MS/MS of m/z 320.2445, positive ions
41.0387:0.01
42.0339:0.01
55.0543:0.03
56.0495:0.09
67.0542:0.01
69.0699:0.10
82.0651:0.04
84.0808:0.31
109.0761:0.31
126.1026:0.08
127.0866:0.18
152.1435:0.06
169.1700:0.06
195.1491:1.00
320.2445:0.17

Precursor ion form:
[M+H]+
Possible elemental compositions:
C17H29N5O (0.0 ppm), C17H37NS2 (+1.5 ppm), C14H30FN5O2 (-3.5 ppm), C16H33NO5 (+4.2 ppm)
What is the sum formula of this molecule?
C17H29N5O
What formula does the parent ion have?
C17H30N5O+
Annotate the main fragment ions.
195.1491 C11H19N2O+, 169.1700 C10H21N2+, 127.0866 C6H11N2O+, 126.1026 C6H12N3+, 109.0761 C6H9N2+, 84.0808 C5H10N+, 69.0699 C5H9+, 56.0495 C3H6N+
Which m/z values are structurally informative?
84.0808 = tetrahydropyridinium (piperidine type)
Structure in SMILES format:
CCc1cc(CNC(=O)NC2CCN(C3CCCC3)CC2)[nH]n1
Instrument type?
Orbitrap ID-X
Which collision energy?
NCE 20/30/60 merged
